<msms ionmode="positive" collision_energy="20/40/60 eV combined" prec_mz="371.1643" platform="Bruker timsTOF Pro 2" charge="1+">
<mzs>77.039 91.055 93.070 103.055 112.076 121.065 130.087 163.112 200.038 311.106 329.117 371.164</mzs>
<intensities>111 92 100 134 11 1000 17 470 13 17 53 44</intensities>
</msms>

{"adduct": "[M+H]+", "formula": "C17H26N2O5S", "smiles": "CC(C)Oc1ccc(CCNS(=O)(=O)N2CCC(C(=O)O)CC2)cc1"}
